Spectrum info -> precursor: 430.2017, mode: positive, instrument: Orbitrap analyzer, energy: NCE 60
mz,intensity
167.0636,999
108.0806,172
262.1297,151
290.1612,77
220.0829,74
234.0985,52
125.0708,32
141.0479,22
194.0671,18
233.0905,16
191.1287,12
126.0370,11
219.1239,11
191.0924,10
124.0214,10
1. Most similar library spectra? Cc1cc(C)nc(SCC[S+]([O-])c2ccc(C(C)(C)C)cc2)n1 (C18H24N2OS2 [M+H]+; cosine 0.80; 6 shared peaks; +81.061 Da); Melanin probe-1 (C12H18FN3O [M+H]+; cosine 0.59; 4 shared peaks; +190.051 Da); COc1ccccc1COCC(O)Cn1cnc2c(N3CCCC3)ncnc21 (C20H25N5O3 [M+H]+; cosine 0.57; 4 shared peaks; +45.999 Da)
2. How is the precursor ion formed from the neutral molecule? [M+H]+
3. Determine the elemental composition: C20H27N7O2S
4. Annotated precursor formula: C20H28N7O2S+
5. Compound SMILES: Cc1cc(C)nc(SCCn2c(N3CCC(C)CC3)nc3c2c(=O)[nH]c(=O)n3C)n1
